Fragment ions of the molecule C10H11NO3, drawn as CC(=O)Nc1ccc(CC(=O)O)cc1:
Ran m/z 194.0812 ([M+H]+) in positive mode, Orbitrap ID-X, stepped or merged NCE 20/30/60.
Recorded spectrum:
peak_mz	43.0177	79.0539	95.0488	106.0648	148.0755	152.0704	194.0812
int	8	5	2	100	59	2	25
ann	C2H3O+	C6H7+	-	C7H8N+	C9H10NO+	C8H10NO2+	C10H12NO3+
